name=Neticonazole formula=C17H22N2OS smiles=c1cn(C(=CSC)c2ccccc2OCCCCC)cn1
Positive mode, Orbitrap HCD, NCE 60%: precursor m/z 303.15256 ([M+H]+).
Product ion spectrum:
INTENSE [30-100%]: [61.01050 / 69.04451 / 137.04192]
MODERATE [5-30%]: [41.03852 / 43.05417 / 91.05405 / 103.05408 / 118.04124]
